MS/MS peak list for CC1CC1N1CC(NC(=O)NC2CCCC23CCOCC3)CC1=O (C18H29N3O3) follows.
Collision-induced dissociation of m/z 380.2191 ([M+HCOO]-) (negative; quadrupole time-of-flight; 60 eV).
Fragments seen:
136.0763 100 C8H10NO-
94.0381 58
81.0217 35 C4H3NO-
CCS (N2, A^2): 209.6
